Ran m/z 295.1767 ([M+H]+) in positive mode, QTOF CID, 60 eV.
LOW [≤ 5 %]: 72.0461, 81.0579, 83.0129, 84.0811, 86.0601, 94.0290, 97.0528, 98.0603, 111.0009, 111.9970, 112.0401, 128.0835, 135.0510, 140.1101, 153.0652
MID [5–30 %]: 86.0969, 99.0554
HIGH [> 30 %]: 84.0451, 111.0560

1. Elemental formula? C14H22N4O3
2. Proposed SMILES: Cc1noc(CCNC(=O)C2CC(=O)N(CC(C)C)C2)n1
